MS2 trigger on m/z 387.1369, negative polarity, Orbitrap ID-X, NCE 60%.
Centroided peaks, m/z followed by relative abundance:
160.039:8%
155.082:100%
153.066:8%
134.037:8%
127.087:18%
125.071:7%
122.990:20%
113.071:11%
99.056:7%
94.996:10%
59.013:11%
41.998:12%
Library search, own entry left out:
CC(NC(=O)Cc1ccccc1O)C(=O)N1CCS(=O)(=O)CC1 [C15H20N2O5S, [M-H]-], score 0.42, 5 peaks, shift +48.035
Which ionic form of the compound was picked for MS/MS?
[M-H]-
Formulas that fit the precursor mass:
C13H29N2O7PS (+2.2 ppm), C20H24N2O4S (-3.9 ppm), C18H18F2N6O2 (-4.5 ppm); 60 CHNOPSFCl formulas within 5 ppm
What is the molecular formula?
C20H24N2O4S
Precursor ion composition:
C20H23N2O4S-
What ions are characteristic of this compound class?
41.998 = cyanate
What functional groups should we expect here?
amide, alcohol, methoxy, benzene ring, pyrrolidine, thiophene
Proposed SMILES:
COc1ccc(C(O)CNC(=O)C2CCCN2C(=O)Cc2cccs2)cc1
